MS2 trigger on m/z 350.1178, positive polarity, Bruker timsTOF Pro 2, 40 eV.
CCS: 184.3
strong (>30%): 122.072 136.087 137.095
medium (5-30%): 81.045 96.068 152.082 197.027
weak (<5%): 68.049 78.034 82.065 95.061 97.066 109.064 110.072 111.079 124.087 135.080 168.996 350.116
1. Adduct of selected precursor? [M+H]+
2. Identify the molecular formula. C16H19N3O4S
3. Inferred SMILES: Cn1c(CS(=O)(=O)c2ccc3c(c2)OCCCO3)nnc1C1CC1
